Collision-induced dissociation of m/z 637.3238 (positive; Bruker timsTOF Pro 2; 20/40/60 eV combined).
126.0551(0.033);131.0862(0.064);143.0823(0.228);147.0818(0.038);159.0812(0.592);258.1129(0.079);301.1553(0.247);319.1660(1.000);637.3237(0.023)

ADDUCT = [2M+H]+
FORMULA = C17H22N2O4
PRECURSOR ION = C34H45N4O8+
FRAGMENTS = 319.1660 C17H23N2O4+; 301.1553 C17H21N2O3+; 258.1129 C15H16NO3+; 159.0812 C11H11O+; 143.0823 C6H11N2O2+
RDBE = 8
SMILES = Cc1cccc(CC(CNC(=O)C2CC(=O)N(C)C2)C(=O)O)c1
